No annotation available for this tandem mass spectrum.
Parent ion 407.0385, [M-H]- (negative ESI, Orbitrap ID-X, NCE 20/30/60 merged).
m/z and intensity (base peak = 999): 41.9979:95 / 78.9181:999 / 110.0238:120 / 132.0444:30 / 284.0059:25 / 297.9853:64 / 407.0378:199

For [M-H]- the neutral molecule weighs 407.0385 + 1.0073 = 408.0458.
Allowing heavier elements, C21H17BrN2O2 fits at -3.8 ppm (RDBE 14).
With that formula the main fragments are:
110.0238 C5H4NO2-, loss of C16H12BrN
78.9181 Br-, loss of C21H16N2O2; bromide
41.9979 CNO-, loss of C20H16BrNO; cyanate
Here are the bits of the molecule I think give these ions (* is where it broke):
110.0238 *NC(=O)c1ccco1
The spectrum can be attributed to N-[2-(4-bromophenyl)-2-(1H-indol-3-yl)ethyl]furan-2-carboxamide, C21H17BrN2O2, O=C(NCC(c1ccc(Br)cc1)c1c[nH]c2ccccc12)c1ccco1.
